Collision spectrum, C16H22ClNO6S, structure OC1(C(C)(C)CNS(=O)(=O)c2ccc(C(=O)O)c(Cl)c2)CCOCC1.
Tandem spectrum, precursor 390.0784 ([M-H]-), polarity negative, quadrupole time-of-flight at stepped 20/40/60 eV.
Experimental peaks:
above 30% of base peak:
346.089 [C15H21ClNO4S-], 189.974 [C6H5ClNO2S-], 310.111 [C15H20NO4S-]
5-30%:
153.997 [C6H4NO2S-], 126.011, 345.103
below 5%:
390.077 [C16H21ClNO6S-], 174.962 [C6H4ClO2S-], 323.115, 210.059 [C10H12NO2S-], 111.000 [C6H4Cl-]
Ion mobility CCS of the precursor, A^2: 188.5
